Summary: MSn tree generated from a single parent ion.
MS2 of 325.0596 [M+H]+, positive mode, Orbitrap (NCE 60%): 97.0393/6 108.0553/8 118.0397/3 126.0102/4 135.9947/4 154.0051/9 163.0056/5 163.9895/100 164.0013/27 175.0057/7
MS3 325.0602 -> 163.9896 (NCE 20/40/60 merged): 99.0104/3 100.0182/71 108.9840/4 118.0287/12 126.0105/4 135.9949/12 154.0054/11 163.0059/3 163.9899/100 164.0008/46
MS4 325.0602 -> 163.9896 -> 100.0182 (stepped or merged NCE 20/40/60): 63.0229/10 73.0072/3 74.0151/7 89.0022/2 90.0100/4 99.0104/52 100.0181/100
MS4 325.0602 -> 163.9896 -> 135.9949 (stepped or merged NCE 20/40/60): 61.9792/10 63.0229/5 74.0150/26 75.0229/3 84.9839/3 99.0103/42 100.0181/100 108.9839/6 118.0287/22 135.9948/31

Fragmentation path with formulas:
C15H10ClN6O+ -(C7H7N5)-> C8H3ClNO+ -(CHClO)-> C7H2N+
C15H10ClN6O+ -(C7H7N5)-> C8H3ClNO+ -(CO)-> C7H3ClN+
Q: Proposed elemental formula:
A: C15H9ClN6O
Q: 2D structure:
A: N#Cc1ccc(Cl)c(C(=O)Nc2cnn(-c3ncccn3)c2)c1
